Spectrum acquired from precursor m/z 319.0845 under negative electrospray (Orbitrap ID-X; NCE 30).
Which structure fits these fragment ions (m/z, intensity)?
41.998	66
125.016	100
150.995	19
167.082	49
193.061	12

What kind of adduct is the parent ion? [M-H]-. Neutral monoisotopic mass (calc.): 320.0928. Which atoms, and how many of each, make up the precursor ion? C16H16ClN2O3-. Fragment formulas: 193.061 C9H9N2O3-, 167.082 C8H11N2O2-, 150.995 C8H4ClO-, 125.016 C7H6Cl-, 41.998 CNO-. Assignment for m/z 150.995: C8H4ClO-. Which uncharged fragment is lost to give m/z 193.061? C7H7Cl. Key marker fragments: 41.998 = cyanate. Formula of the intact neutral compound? C16H17ClN2O3. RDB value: 9. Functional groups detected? amide, benzene ring, furan, aryl chloride. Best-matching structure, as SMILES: O=C(Cc1ccc(Cl)cc1)NCCCNC(=O)c1ccco1. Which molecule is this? N-(3-{[(4-chlorophenyl)acetyl]amino}propyl)furan-2-carboxamide.
